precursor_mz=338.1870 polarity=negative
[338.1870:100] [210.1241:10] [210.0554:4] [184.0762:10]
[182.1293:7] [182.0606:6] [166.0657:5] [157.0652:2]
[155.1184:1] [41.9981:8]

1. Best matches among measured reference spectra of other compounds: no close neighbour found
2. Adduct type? [M-H]-
3. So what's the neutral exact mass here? 339.1947
4. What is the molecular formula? C20H25N3O2
5. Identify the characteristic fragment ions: 41.9981 = cyanate
6. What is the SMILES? CN1CCC(CNC(=O)CNC(=O)c2ccc3ccccc3c2)CC1
7. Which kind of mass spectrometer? Orbitrap ID-X
8. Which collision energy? stepped or merged NCE 20/45/60
